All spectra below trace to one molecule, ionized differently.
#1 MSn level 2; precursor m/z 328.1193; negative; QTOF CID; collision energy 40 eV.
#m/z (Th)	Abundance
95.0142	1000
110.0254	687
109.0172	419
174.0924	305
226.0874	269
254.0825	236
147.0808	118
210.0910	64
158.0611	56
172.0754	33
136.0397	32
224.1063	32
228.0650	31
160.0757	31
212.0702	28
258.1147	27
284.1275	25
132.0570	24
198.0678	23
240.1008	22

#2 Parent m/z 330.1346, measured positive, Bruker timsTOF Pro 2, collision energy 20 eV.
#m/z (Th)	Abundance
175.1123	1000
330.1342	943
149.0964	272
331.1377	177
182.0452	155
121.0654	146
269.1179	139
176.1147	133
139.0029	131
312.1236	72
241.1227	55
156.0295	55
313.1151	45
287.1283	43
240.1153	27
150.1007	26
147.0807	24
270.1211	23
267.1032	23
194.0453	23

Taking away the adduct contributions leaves 329.1266 from 328.1193 as [M-H]-; 329.1273 from 330.1346 as [M+H]+.
FORMULA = C18H19NO5
FRAGMENTS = from the [M+H]+ precursor, 269.1179 C17H17O3+; 182.0452 C8H8NO4+; 175.1123 C12H15O+; 149.0964 C10H13O+; 121.0654 C8H9O+
SMILES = o1c(C(=O)O)ccc1C(=O)N1C(C)Cc2cc(OC)ccc2C1C
